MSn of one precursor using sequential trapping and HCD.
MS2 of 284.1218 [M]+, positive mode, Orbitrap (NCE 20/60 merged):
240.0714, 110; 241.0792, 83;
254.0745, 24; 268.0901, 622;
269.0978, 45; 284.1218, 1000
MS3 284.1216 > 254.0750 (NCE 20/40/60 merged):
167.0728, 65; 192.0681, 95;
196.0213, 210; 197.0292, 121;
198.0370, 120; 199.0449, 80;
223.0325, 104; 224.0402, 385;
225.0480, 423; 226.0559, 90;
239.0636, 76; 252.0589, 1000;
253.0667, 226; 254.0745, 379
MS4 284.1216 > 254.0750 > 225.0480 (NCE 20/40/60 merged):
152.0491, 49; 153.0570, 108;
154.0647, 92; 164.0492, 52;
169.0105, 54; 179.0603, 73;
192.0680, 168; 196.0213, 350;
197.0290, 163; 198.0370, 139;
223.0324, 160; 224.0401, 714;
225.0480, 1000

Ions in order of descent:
C16H18N3S+ -(C2H6)-> C14H12N3S+ -(CH3N)-> C13H9N2S+
What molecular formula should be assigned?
C16H18N3S+
Class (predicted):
Organoheterocyclic compounds / Benzothiazines
Translate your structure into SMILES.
CN(C)c1ccc2nc3ccc(=[N+](C)C)cc-3sc2c1
Any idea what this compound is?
3-N,3-N,7-N,7-N-tetramethylphenothiazin-5-ium-3,7-diamine
